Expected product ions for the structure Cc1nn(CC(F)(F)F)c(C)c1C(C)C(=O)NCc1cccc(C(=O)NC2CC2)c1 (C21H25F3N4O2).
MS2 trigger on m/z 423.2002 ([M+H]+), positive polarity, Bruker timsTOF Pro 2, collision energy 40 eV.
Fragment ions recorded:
mass/charge	Abundance
91.055	4
119.050	100
134.061	6
203.079	35
205.095	65
218.090	6
231.075	7
246.085	7
281.127	2
288.151	3
309.121	5
316.146	2
338.148	9
366.143	60
CCS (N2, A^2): 191.8
